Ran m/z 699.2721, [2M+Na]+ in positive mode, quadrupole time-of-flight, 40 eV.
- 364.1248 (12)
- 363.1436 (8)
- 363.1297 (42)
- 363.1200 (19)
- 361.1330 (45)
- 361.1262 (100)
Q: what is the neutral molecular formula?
C17H23ClN2O3
Unsaturation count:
7
